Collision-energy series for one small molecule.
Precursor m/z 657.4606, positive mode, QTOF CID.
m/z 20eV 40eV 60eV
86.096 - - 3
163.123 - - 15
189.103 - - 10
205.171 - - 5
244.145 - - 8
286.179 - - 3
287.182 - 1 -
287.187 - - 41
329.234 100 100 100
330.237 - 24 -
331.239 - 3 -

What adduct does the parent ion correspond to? [2M+H]+. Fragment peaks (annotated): 329.234 C19H29N4O+; 287.187 C16H23N4O+; 189.103 C11H13N2O+; 163.123 C10H15N2+. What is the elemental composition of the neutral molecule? C19H28N4O. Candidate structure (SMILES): CC(C)N1CCN(c2ccc(C(=O)NCC(C)(C)C#N)cc2)CC1.
